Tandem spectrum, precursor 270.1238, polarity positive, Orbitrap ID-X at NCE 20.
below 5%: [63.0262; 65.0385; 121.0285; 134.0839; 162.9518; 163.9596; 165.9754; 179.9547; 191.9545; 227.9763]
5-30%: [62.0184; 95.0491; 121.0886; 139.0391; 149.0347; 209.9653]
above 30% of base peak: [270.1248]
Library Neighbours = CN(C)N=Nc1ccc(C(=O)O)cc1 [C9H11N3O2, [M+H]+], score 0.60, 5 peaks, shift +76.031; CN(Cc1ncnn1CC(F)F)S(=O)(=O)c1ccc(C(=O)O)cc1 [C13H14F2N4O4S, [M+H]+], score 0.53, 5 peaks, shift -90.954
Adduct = [M+H]+
Neutral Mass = 269.1164
Candidate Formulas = C15H15N3O2 (+0.4 ppm), C7H17ClFN7O (-0.7 ppm), C12H19ClF3N (+2.6 ppm), C7H19N5O4S (+2.8 ppm), C9H21Cl2N5 (-3.3 ppm); 9 CHNOPSFCl formulas within 5 ppm
Formula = C15H15N3O2
Fragments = 149.0347 C7H5N2O2+; 121.0886 C8H11N+; 95.0491 C6H7O+
Class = Organoheterocyclic compounds > Azobenzenes
Groups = carboxylic acid, aniline nitrogen, benzene ring
Smiles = CN(C)c1ccc(N=Nc2ccc(C(=O)O)cc2)cc1
